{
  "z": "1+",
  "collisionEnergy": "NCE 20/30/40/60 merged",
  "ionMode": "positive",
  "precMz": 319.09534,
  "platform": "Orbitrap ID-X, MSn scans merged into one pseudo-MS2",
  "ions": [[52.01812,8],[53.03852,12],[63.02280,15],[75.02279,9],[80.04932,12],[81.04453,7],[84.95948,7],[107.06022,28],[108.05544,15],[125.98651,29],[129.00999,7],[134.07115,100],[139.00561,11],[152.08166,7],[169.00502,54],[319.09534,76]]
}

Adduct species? [M+H]+
Parent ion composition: C15H16ClN4O2+
What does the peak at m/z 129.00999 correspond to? C6H6ClO+
What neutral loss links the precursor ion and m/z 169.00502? C7H10N4
Write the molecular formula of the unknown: C15H15ClN4O2
Elucidated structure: c1(N2CC(NC(=O)c3cc(Cl)ccc3OC)C2)cnccn1
